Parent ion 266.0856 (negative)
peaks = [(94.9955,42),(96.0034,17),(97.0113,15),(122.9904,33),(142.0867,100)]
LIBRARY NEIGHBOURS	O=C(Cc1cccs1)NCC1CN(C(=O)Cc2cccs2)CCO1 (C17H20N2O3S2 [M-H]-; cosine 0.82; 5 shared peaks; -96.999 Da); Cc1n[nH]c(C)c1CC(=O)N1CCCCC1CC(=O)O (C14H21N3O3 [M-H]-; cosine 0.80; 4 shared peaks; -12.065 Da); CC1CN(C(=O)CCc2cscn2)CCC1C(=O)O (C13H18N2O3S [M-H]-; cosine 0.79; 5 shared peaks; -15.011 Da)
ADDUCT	[M-H]-
CANDIDATE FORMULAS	C13H17NO3S (-0.1 ppm), C11H11F2N5O (-1.1 ppm), C10H15F2NO5 (+3.9 ppm); 9 CHNOPSFCl formulas within 5 ppm
FORMULA	C13H17NO3S
RDBE	6
GROUPS	carboxylic acid, amide, piperidine, thiophene
SMILES	O=C(O)CC1CCN(C(=O)Cc2cccs2)CC1
INSTRUMENT	Orbitrap ID-X
COLLISION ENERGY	NCE 60%
